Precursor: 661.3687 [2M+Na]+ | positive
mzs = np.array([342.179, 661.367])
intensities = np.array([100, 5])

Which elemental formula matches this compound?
C17H25N3O3
Which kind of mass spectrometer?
Bruker timsTOF Pro 2
Energy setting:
20 eV
Collision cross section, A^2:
266.2
